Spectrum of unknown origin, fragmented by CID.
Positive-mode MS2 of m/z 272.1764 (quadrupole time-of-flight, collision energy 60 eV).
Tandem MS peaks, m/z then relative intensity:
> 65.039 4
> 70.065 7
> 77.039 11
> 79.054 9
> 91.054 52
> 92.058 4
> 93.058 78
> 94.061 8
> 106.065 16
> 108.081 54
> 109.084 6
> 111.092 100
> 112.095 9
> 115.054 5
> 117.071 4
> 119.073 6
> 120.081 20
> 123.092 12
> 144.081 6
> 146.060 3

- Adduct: [M+H]+
- So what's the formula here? C16H21N3O
- Enter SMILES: Cc1ccc(NC(=O)CCn2nc(C)c(C)c2C)cc1
